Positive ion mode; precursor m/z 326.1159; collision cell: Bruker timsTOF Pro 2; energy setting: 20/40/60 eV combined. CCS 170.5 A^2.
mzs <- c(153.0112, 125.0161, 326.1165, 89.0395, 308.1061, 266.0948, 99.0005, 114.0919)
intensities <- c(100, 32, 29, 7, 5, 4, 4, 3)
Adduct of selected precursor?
[M+H]+
Can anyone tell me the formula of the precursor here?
C16H21ClNO4+
Label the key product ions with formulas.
308.1061 C16H19ClNO3+, 266.0948 C14H17ClNO2+, 153.0112 C8H6ClO+, 125.0161 C7H6Cl+, 89.0395 C7H5+
The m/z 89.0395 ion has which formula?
C7H5+
Molecular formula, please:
C16H20ClNO4
Which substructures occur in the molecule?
carboxylic acid, amide, benzene ring, aryl chloride
Elucidated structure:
Cc1ccc(C(=O)N(CCC(=O)O)CC2CCCO2)c(Cl)c1
Molecule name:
3-[1-(2-chloro-4-methylphenyl)-N-[(oxolan-2-yl)methyl]formamido]propanoic acid
